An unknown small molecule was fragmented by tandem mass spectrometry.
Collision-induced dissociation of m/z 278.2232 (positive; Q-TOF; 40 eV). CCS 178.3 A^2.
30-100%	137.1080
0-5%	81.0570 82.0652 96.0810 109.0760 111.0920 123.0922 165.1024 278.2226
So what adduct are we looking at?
[M+H]+
Determine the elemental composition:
C16H27N3O
Report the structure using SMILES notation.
Cc1nn(C)c(C)c1C(C)C(=O)NCCC1CCCC1
